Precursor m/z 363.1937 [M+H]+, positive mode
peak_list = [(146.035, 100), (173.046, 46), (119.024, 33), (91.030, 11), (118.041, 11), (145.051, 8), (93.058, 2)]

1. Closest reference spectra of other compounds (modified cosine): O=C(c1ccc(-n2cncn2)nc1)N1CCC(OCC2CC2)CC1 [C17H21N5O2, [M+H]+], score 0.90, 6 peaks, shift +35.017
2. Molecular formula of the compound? C20H22N6O
3. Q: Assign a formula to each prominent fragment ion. 173.046 C8H5N4O+, 145.051 C7H5N4+, 119.024 C6H3N2O+, 91.030 C5H3N2+
4. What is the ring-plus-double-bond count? 13
5. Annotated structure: C1CC(Nc2cccc(C)c2)CCN1C(=O)c1ccc(-n2cncn2)nc1
6. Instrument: Bruker timsTOF Pro 2
7. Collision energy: 60 eV
8. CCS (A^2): 194.4
